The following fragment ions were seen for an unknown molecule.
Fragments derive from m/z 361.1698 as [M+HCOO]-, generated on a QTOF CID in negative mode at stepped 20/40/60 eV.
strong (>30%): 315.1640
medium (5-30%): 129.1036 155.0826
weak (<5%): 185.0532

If [M+HCOO]- is correct, the neutral compound is 361.1698 - 44.9982 = 316.1716 Da.
Taking C14H22F2N4O2 from the 24 candidates at 10 ppm (+1.6 ppm error, RDBE 5).
Fragment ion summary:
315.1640 C14H21F2N4O2-, loss of formic acid from the adduct (CH2O2)
185.0532 C8H7F2N2O-, loss of C7H16N2O3
155.0826 C7H11N2O2-, loss of C8H12F2N2O2
129.1036 C6H13N2O-, loss of C9H10F2N2O3
Substructures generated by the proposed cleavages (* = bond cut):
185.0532 *C(=O)Cc1c(C)nn(C(F)F)c1C
155.0826 *C(=O)NCC(=O)NC(C)(C)C
129.1036 *NCC(=O)NC(C)(C)C
Identification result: N-tert-butyl-2-{2-[1-(difluoromethyl)-3,5-dimethyl-1H-pyrazol-4-yl]acetamido}acetamide (C14H22F2N4O2) with SMILES Cc1nn(C(F)F)c(C)c1CC(=O)NCC(=O)NC(C)(C)C.
